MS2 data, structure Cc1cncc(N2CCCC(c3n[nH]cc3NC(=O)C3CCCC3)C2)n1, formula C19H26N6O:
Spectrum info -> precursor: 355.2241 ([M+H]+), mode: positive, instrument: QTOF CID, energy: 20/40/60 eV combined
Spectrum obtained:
69.071:48[C5H9+] 93.045:28[C5H5N2+] 122.072:78[C6H8N3+] 133.076:26[C8H9N2+] 148.087:24[C8H10N3+] 150.103:64[C8H12N3+] 162.103:198[C9H12N3+] 176.119:44[C10H14N3+] 259.167:288[C13H19N6+] 355.226:999[C19H27N6O+]
